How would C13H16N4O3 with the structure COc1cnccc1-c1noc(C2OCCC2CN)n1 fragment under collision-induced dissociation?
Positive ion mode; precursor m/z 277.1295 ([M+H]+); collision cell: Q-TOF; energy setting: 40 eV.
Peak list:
Product m/z	I(rel)
71.0493	45
78.0334	28
121.0395	100
135.0435	66
135.0567	19
150.0673	64
162.0674	70
178.0605	17
